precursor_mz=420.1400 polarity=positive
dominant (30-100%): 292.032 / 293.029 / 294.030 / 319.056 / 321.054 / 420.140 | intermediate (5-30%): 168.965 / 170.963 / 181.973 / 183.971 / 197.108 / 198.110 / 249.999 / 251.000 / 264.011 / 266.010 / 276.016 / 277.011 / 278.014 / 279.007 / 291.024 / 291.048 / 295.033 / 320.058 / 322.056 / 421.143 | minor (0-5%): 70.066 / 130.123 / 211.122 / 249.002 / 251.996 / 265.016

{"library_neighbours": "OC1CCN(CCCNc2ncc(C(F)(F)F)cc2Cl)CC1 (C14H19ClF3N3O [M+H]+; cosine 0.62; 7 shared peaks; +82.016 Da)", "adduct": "[M+H]+", "formula": "C19H26BrN5O", "smiles": "c1c(Br)cccc1Cc1nnc2n1CCN(C(C)C(=O)N(CC)CC)C2", "name": "2-{3-[(3-bromophenyl)methyl]-5H,6H,7H,8H-[1,2,4]triazolo[4,3-a]pyrazin-7-yl}-N,N-diethylpropanamide", "instrument": "Bruker timsTOF Pro 2", "collision_energy": "stepped 20/40/60 eV", "ccs": "186.2"}
